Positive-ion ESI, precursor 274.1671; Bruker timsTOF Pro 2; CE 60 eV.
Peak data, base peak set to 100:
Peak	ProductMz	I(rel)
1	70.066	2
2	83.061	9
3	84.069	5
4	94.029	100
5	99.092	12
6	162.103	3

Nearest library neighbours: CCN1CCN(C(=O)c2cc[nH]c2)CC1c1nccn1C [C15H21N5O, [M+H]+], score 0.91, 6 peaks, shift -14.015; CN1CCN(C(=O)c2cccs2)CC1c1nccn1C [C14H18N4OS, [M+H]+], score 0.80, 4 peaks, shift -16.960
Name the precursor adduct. [M+H]+
exact_mass_neutral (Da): 273.1590
Formula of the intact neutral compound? C14H19N5O
Which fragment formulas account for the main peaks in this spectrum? 99.092 C5H11N2+, 94.029 C5H4NO+, 84.069 C4H8N2+, 83.061 C4H7N2+
Which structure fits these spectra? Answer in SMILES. CN1CCN(C(=O)c2cc[nH]c2)CC1c1nccn1C
